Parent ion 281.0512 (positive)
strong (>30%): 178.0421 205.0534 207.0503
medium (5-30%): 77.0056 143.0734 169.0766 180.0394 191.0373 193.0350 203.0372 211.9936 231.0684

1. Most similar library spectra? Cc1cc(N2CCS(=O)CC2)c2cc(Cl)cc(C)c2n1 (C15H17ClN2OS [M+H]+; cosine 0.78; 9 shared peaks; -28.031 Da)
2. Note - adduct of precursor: [M+H]+
3. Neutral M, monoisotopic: 280.0437
4. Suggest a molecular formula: C13H13ClN2OS
5. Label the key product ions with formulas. 205.0534 C11H10ClN2+; 191.0373 C10H8ClN2+; 77.0056 C2H5OS+
6. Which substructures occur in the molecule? benzene ring; pyridine; aryl chloride
7. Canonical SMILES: O=S1CCN(c2ccnc3ccc(Cl)cc23)CC1
8. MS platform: Bruker timsTOF Pro 2
9. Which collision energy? 40 eV
10. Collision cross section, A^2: 160.9
